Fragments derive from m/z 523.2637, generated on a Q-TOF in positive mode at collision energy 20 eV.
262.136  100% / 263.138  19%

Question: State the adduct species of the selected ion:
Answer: [2M+H]+
Question: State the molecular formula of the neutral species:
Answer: C14H16FN3O
Question: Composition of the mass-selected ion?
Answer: C28H33F2N6O2+
Question: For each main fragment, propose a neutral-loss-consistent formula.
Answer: 262.136 C14H17FN3O+
